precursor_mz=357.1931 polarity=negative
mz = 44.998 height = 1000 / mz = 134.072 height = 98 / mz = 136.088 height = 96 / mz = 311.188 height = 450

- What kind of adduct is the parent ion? [M+HCOO]-
- Calc. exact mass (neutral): 312.1950
- From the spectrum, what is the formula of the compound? C18H24N4O
- What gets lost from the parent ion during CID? CH2O2 (formic acid from the adduct) to 311.188
- Structure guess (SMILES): CCc1ccc(CCNC(=O)C2CCCc3nnn(C)c32)cc1
- Instrument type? Orbitrap ID-X, MSn scans merged into one pseudo-MS2
- Energy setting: stepped or merged NCE 15/20/40/60
